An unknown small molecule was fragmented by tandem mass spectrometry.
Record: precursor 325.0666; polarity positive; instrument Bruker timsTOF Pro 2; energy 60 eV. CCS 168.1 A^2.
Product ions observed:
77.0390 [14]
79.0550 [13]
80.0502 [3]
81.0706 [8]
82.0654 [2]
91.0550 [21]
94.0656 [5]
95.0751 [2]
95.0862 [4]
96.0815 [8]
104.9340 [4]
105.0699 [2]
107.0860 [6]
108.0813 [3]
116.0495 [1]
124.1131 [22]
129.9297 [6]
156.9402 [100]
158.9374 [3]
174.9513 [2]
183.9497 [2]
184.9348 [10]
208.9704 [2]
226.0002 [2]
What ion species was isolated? [M+H]+. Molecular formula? C13H17BrN4O. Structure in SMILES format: NC1CC12CCC(NC(=O)c1ncc(Br)cn1)CC2.
